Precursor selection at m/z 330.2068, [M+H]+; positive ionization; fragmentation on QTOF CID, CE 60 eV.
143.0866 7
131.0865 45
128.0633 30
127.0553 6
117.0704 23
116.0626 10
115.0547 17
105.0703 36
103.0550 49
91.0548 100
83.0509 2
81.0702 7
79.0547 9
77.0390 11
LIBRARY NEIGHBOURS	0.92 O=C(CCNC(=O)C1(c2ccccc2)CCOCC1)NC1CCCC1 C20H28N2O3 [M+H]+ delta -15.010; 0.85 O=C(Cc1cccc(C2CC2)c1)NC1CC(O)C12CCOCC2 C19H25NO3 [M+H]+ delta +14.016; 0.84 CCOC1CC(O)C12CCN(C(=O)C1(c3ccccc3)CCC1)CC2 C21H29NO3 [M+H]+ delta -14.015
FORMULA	C20H27NO3
FRAGMENTS	131.0865 C10H11+; 128.0633 C10H8+; 117.0704 C9H9+; 115.0547 C9H7+; 105.0703 C8H9+; 103.0550 C8H7+; 91.0548 C7H7+; 77.0390 C6H5+
DIAGNOSTIC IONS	77.0390 = phenyl
RDBE	8
SMILES	O=C(N1CCOC2(CCCC2)C1)C1(c2ccccc2)CCOCC1
